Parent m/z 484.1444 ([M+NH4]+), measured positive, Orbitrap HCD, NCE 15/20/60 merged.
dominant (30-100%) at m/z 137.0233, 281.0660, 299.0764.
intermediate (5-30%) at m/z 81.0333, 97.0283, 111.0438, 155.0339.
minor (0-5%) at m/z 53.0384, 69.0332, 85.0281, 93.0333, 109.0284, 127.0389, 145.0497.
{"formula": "C21H22O12", "fragments": "299.0764 C13H15O8+, 281.0660 C13H13O7+, 155.0339 C7H7O4+, 137.0233 C7H5O3+, 127.0389 C6H7O3+, 111.0438 C6H7O2+, 97.0283 C5H5O2+, 81.0333 C5H5O+", "smiles": "COc1cc(C(=O)O)ccc1OC1OC(COC(=O)c2ccc(O)c(O)c2)C(O)C(O)C1O"}
